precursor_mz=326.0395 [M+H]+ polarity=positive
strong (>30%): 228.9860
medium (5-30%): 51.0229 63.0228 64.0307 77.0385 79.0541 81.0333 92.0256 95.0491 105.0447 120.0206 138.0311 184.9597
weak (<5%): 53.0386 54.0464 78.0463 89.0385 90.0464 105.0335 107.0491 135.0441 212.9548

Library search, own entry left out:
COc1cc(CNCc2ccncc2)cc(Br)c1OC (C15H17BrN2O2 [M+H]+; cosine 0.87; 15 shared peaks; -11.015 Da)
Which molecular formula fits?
C14H16BrNO3
Product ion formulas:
228.9860 C9H10BrO2+, 95.0491 C6H7O+, 92.0256 C6H4O+, 77.0385 C6H5+, 64.0307 C5H4+
Predicted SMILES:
COc1cc(CNCc2ccco2)cc(Br)c1OC
MS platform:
Orbitrap ID-X, MSn scans merged into one pseudo-MS2
Collision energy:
merged NCE 15/20/40/60
